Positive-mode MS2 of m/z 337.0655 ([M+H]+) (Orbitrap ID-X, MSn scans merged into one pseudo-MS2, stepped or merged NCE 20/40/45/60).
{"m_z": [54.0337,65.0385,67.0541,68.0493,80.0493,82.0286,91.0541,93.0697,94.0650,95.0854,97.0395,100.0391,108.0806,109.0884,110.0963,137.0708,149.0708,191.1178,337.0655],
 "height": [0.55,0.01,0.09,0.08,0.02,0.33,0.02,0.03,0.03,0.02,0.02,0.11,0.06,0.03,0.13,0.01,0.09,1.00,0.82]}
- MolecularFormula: C14H17BrN4O
- Identify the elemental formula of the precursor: C14H18BrN4O+
- Output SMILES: Brc1cnn(C2CC3CCC(C2)N3Cc2cocn2)c1
